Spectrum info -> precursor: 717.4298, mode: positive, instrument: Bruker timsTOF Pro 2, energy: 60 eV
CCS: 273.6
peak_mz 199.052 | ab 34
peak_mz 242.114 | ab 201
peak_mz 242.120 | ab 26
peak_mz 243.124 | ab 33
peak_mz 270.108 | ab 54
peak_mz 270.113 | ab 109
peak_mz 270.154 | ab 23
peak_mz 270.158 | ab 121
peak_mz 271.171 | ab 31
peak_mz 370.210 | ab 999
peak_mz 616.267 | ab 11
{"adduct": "[2M+Na]+", "formula": "C19H29N3O3", "precursor_ion": "C38H58N6NaO6+", "fragments": "370.210 C19H29N3NaO3+, 270.158 C14H21N3NaO+, 270.113 C16H16NO3+", "smiles": "CC(C)C(O)C(=O)NC(Cc1ccccc1)C(=O)N1CCN(C)CC1"}
